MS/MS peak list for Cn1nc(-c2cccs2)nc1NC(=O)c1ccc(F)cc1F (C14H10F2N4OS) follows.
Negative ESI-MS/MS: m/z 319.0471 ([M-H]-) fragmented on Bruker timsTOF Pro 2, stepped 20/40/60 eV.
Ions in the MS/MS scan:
73.007|7 = C6H- / 93.014|60 = C6H2F- / 113.020|28 = C6H3F2- / 205.019|2 = C8H5N4OS- / 258.001|9 / 273.025|100 / 279.034|5 = C14H7N4OS- / 299.040|37 = C14H8FN4OS- / 319.046|43 = C14H9F2N4OS-
Collision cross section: 183.8
